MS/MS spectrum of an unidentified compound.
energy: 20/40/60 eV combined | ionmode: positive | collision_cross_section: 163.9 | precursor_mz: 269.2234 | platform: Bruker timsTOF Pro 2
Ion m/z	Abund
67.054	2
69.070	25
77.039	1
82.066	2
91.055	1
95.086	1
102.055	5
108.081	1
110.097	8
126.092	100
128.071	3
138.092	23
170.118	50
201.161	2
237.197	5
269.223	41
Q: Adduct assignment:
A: [M+H]+
Q: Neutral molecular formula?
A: C15H28N2O2
Q: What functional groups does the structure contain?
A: methoxy; urea
Q: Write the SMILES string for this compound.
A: COCC1CCCCN(C(=O)N(C)C2CCCC2)C1
